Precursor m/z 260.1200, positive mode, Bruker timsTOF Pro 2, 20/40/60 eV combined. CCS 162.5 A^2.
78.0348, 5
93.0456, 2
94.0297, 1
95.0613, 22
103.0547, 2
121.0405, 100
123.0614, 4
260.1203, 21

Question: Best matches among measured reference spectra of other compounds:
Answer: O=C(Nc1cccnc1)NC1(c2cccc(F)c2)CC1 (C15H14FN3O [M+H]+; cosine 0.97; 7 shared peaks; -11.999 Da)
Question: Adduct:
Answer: [M+H]+
Question: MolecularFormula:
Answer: C14H14FN3O
Question: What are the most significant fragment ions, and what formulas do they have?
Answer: 123.0614 C8H8F+; 121.0405 C6H5N2O+
Question: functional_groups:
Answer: urea; benzene ring; pyridine; aryl fluoride
Question: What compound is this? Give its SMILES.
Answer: C(C)(NC(=O)Nc1cccnc1)c1cccc(F)c1
